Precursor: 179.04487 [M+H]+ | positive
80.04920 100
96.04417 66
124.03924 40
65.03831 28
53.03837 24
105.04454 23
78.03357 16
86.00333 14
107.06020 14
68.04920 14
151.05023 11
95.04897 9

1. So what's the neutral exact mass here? 178.0378
2. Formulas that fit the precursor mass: C6H8F2N2S (-0.2 ppm), C8H6N2O3 (-1.4 ppm)
3. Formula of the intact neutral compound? C8H6N2O3
4. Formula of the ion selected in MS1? C8H7N2O3+
5. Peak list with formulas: 151.05023 C7H7N2O2+; 107.06020 C6H7N2+; 105.04454 C6H5N2+
6. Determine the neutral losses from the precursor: CO (carbon monoxide) to 151.05023
7. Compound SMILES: O=C(O)c1ccc2[nH][nH]c(=O)c2c1
8. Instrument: Orbitrap ID-X
9. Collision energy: NCE 60
